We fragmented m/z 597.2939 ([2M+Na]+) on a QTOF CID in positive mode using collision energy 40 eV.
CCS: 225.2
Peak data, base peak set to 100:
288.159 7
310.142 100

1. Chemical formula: C17H21NO3
2. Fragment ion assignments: 310.142 C17H21NNaO3+
3. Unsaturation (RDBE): 8
